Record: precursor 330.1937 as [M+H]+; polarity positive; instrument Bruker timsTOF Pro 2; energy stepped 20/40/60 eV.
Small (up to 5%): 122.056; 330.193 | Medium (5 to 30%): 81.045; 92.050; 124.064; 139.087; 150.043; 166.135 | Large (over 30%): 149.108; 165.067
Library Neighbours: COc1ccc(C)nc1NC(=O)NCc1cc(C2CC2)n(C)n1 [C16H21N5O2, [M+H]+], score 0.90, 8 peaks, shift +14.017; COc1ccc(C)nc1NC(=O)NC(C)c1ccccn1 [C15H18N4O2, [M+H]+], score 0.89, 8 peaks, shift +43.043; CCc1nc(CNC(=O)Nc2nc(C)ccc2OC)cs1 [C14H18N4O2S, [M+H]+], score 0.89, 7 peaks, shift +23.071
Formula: C17H23N5O2
Fragments: 166.135 C9H16N3+; 165.067 C8H9N2O2+; 149.108 C9H13N2+; 139.087 C7H11N2O+; 92.050 C6H6N+; 81.045 C4H5N2+
Smiles: COc1ccc(C)nc1NC(=O)NCc1ccn(C2CCCC2)n1
